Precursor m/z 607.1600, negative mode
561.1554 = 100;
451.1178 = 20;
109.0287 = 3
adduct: [M+HCOO]-
formula: C34H26O8
precursor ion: C35H27O10-
fragments: 561.1554 C34H25O8-; 451.1178 C28H19O6-
neutral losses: CH2O2 (formic acid from the adduct) to 561.1554
np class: Shikimates and Phenylpropanoids > Isoflavonoids > 2-arylbenzofurans
name: Albanol A
smiles: C1(C)=CC2c3c(O)cc(-c4cc5ccc(O)cc5o4)cc3OC3(c4ccc(O)cc4O)Oc4cc(O)ccc4C(C1)C23
main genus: Morus
instrument: Orbitrap ID-X
collision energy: NCE 15
